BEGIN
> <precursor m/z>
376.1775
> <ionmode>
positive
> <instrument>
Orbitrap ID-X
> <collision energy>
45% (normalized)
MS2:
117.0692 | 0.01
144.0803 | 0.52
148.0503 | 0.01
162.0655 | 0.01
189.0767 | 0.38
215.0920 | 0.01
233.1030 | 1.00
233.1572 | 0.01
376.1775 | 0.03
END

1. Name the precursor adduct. [M+H]+
2. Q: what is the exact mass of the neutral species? 375.1695
3. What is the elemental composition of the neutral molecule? C21H21N5O2
4. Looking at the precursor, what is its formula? C21H22N5O2+
5. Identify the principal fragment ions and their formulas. 233.1030 C11H13N4O2+; 189.0767 C9H9N4O+; 144.0803 C10H10N+
6. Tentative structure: c1cccc2[nH]cc(CCn3ccc4nc(N5CCOCC5)ncc4c3=O)c12
